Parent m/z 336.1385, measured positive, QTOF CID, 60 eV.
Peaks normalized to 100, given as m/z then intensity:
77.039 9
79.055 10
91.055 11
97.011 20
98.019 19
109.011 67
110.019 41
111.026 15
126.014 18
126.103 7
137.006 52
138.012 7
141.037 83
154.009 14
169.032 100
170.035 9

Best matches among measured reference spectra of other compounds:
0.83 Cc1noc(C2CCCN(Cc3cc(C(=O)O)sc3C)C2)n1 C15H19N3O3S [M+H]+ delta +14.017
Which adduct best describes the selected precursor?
[M+H]+
Monoisotopic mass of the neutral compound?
335.1304
Formula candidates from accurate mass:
C11H16F3N7O2 (-1.6 ppm), C16H21N3O3S (+2.6 ppm), C14H23F2N3S2 (+3.2 ppm), C12H25F3NO2PS (+4.9 ppm), C11H19F2N7OS (-8.2 ppm); 59 CHNOPSFCl formulas within 10 ppm
What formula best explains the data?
C16H21N3O3S
Fragment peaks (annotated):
169.032 C8H9O2S+, 141.037 C7H9OS+, 137.006 C7H5OS+, 110.019 C6H6S+, 109.011 C6H5S+
Give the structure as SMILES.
COC(=O)c1cc(CN2CCC(c3noc(C)n3)CC2)c(C)s1
Compound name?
methyl 5-methyl-4-{[4-(5-methyl-1,2,4-oxadiazol-3-yl)piperidin-1-yl]methyl}thiophene-2-carboxylate
